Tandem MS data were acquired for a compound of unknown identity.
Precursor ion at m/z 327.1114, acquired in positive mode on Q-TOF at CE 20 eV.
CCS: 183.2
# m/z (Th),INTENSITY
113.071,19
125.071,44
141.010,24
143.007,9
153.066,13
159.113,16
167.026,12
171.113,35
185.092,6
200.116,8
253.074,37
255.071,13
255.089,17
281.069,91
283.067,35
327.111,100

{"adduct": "[M+H]+", "precursor_ion": "C15H20ClN2O4+", "formula": "C15H19ClN2O4", "groups": "amide; carbamate; benzene ring; piperazine; aryl chloride", "smiles": "CCOC(=O)N1CCN(C(=O)COc2ccc(Cl)cc2)CC1"}
